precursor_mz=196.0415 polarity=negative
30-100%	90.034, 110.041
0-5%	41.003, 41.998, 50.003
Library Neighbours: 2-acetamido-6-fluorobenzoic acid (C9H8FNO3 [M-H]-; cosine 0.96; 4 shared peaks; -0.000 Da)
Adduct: [M-H]-
Neutral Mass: 197.0488
Formula: C9H8FNO3
Fragments: 110.041 C6H5FN-, 90.034 C6H4N-
Name: 2-Acetamido-4-fluorobenzoic acid
Smiles: CC(=O)Nc1cc(F)ccc1C(=O)O
Instrument: Orbitrap ID-X
Collision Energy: 60% (normalized)
